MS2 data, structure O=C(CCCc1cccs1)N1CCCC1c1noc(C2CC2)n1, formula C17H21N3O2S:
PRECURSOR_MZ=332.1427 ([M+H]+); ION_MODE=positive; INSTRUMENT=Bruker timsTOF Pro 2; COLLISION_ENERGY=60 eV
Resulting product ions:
s (30-100%): [70.0656 [C4H8N+]	97.0112 [C5H5S+]]
m (5-30%): [91.0547	99.0066	111.0270 [C6H7S+]	125.0425 [C7H9S+]	135.0268 [C8H7S+]]
w (0-5%): [153.0373 [C8H9OS+]]
